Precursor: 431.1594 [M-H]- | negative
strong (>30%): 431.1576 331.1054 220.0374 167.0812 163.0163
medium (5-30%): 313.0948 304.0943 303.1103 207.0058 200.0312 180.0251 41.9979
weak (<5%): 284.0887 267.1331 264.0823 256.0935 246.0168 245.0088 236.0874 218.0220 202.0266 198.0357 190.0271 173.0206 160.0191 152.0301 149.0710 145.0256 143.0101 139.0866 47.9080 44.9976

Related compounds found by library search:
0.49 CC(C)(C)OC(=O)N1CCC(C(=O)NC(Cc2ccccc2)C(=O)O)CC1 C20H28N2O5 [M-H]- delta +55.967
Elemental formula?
C20H24F4N2O4
Hallmark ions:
41.9979 = cyanate
Structure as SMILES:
CC(C)(C)OC(=O)N1CCC(C(=O)NCC(=O)c2ccc(F)c(C(F)(F)F)c2)CC1
MS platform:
Orbitrap ID-X
Collision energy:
NCE 20/30/45/60 merged
